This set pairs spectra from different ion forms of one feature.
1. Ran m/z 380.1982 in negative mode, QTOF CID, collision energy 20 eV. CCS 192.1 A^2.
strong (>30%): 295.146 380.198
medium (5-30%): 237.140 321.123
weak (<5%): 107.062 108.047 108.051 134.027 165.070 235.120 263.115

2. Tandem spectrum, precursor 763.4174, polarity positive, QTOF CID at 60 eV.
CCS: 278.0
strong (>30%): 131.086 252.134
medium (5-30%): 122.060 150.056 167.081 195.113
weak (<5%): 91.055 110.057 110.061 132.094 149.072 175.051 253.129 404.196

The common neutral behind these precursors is 381.2055 from 380.1982 as [M-H]-; 381.2051 from 763.4174 as [2M+H]+.
formula: C22H27N3O3
fragments: from the [M-H]- precursor, 321.123 C19H17N2O3-; 295.146 C18H19N2O2-; 237.140 C16H17N2-; 108.047 C6H6NO-
smiles: c1ccc2c(c1)C(NC(=O)COc1cccc(NC(=O)NCCC)c1)CCC2
name: 2-{3-[(propylcarbamoyl)amino]phenoxy}-N-(1,2,3,4-tetrahydronaphthalen-1-yl)acetamide
